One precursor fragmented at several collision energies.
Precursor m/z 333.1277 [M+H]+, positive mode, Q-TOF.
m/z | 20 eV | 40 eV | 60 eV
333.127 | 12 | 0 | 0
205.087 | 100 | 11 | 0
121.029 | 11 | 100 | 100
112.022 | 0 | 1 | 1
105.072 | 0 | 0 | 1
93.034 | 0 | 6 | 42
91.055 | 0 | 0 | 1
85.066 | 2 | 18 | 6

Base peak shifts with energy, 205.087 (C12H13O3+) first, then 121.029 (C7H5O2+) at the top of the ramp.
1. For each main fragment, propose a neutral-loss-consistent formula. 205.087 C12H13O3+, 121.029 C7H5O2+, 93.034 C6H5O+, 85.066 C5H9O+
2. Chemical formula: C17H20N2O3S
3. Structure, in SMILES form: c1cc(OCC2CCCO2)ccc1C(=O)NCc1nc(C)cs1
4. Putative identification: N-[(4-methyl-1,3-thiazol-2-yl)methyl]-4-[(oxolan-2-yl)methoxy]benzamide
